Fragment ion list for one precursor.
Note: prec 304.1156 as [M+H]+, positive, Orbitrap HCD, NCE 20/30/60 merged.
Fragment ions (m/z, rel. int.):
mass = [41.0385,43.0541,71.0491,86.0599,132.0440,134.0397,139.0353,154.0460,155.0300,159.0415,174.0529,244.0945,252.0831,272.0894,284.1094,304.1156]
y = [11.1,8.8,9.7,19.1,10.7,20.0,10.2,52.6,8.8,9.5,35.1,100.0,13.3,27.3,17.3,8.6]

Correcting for [M+H]+, the parent compound comes out at 304.1156 - 1.0073 = 303.1083 Da.
Exam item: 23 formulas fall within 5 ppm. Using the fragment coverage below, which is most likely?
C14H16F3NO3 +0.3 ppm, 96%
C9H22FN3O3S2 -1.1 ppm, 89%
C8H18FN3O8 +1.8 ppm, 88%
C17H15F2NO2 +4.1 ppm, 87%
The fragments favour C14H16F3NO3 (+0.3 ppm; RDBE 6).
Taking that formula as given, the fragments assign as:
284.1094 C14H16F2NO3+, loss of hydrogen fluoride (FH)
272.0894 C13H13F3NO2+, loss of methanol (CH4O)
252.0831 C13H12F2NO2+, loss of CH5FO
244.0945 C12H13F3NO+, loss of C2H4O2
174.0529 C8H7F3N+, loss of C6H10O3
139.0353 C8H5F2+, loss of C6H12FNO3
132.0440 C8H6NO+, loss of C6H11F3O2
86.0599 C4H8NO+, loss of C10H9F3O2
41.0385 C3H5+, loss of C11H12F3NO3
Interpreted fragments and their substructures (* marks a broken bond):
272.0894 *C(C(=O)NC1CC(O)C1)c1ccccc1C(F)(F)F
86.0599 *NC1CC(O)C1
Answer: 2-methoxy-N-[(1r,3r)-3-hydroxycyclobutyl]-2-[2-(trifluoromethyl)phenyl]acetamide; C14H16F3NO3; c1cccc(C(F)(F)F)c1C(OC)C(=O)NC1CC(O)C1
